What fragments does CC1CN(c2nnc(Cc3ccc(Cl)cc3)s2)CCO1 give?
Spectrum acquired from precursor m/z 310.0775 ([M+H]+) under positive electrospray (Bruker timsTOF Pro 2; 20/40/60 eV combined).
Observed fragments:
86.006=0.056
125.016=0.654 (C7H6Cl+)
252.036=0.155 (C11H11ClN3S+)
310.078=1.000 (C14H17ClN3OS+)
CCS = 173.6
